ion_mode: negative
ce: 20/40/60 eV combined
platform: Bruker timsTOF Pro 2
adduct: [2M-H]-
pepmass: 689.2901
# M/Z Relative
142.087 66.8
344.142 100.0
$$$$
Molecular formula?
C18H20FN3O3
Which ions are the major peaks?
344.142 C18H19FN3O3-; 142.087 C7H12NO2-
Output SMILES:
O=C(Cc1ccn(-c2ccc(F)cc2)n1)NC1(C(=O)O)CCCCC1
